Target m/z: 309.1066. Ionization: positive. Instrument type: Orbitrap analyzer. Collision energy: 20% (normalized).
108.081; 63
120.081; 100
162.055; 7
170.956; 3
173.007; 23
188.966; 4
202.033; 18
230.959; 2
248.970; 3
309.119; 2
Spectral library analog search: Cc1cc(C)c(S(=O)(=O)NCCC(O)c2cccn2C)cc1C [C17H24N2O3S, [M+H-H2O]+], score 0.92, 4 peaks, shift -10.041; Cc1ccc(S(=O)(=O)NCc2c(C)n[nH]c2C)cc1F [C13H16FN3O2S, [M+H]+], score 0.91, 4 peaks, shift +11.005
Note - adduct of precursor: [M+H-H2O]+
What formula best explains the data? C15H19FN2O3S
Write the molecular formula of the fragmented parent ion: C15H18FN2O2S+
Top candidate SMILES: Cc1cc(S(=O)(=O)NCCC(O)c2cccn2C)ccc1F
